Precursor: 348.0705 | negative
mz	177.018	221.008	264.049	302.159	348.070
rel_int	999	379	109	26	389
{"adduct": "[M-H]-", "neutral_mass": "349.0784", "formula": "C17H16FNO4S", "fragments": "264.049 C16H10NOS-, 177.018 C10H6FS-", "smiles": "O=C(O)CC1CN(C(=O)c2ccc(-c3ccc(F)cc3)s2)CCO1", "name": "2-{4-[5-(4-fluorophenyl)thiophene-2-carbonyl]morpholin-2-yl}acetic acid", "instrument": "Bruker timsTOF Pro 2", "collision_energy": "20 eV", "ccs": "190.4"}
